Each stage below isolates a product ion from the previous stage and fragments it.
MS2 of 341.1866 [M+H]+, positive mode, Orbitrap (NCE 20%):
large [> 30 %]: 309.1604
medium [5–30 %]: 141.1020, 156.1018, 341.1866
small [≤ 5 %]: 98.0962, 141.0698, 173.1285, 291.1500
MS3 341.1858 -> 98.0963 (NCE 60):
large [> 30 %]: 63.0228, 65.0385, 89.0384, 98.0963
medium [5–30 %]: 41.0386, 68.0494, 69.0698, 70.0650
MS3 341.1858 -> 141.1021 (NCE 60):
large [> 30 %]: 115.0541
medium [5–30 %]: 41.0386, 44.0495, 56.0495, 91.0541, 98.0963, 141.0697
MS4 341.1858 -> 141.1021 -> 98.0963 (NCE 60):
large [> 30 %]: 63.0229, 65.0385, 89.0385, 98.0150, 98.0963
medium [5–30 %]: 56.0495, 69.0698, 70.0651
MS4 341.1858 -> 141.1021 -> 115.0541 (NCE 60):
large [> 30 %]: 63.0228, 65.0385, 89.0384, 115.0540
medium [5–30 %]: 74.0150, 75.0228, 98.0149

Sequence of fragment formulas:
C20H25N2O3+ -(C14H13NO3)-> C6H12N+
C20H25N2O3+ -(C13H12O2)-> C7H13N2O+ -(CHNO)-> C6H12N+
formula: C20H24N2O3
smiles: COC(=O)N1CCC(CNC(=O)Cc2cccc3ccccc23)CC1
